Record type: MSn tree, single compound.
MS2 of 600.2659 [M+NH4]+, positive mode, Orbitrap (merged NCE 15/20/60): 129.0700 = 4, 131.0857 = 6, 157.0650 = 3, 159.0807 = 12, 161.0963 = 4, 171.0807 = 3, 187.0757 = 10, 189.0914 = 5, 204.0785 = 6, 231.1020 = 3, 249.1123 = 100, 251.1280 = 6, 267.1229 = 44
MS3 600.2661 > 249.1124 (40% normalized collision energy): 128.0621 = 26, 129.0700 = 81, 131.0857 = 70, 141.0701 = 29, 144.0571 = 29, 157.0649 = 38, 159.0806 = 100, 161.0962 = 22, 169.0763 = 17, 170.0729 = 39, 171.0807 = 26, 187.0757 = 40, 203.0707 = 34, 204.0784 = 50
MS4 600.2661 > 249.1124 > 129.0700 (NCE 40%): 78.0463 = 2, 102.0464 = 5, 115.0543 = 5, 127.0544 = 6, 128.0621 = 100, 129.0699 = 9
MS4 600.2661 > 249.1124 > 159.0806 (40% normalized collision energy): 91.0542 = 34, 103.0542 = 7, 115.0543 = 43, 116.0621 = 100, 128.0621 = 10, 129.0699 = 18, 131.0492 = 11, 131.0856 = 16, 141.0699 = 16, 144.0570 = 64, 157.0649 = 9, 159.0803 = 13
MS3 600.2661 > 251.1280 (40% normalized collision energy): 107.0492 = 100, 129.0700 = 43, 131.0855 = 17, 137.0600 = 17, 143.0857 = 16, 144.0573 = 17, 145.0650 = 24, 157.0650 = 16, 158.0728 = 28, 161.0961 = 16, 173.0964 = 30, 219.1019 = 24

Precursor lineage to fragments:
C28H42NO13+ -(C14H25NO9)-> C14H17O4+ -(C3H6O3)-> C11H11O+
C28H42NO13+ -(C14H23NO9)-> C14H19O4+
{"formula": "C28H38O13", "class": "Lignan glycosides", "np_class": "Shikimates and Phenylpropanoids / Lignans / Arylnaphthalene and aryltetralin lignans", "smiles": "Oc1c(OC)cc2c(c1OC)C(c1cc(OC)c(O)c(OC)c1)C(COC1OC(CO)C(O)C(O)C1O)C(CO)C2", "name": "(-)-Lyoniresinol 9'-O-glucoside"}
